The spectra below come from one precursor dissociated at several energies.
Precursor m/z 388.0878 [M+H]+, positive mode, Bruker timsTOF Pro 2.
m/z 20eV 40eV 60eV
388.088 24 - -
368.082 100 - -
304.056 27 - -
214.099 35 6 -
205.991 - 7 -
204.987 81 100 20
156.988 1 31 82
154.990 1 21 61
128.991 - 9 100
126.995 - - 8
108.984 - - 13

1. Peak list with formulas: 368.082 C16H16ClFN3O4+, 304.056 C13H13ClF2NO3+, 204.987 C8H4ClF2O2+, 108.984 C6H2Cl+
2. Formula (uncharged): C16H16ClF2N3O4
3. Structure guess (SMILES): COC1CC(c2nc(C)no2)N(C(=O)c2cc(Cl)ccc2OC(F)F)C1
